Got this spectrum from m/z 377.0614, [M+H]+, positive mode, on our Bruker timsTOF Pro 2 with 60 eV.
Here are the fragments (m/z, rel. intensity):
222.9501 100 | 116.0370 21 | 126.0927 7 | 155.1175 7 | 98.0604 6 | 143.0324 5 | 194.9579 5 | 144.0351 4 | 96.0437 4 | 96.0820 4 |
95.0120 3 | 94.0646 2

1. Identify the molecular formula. C16H17BrN4O2
2. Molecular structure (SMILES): O=C1CC2(CCN(C(=O)c3c[nH]c4ncc(Br)cc34)CC2)CN1
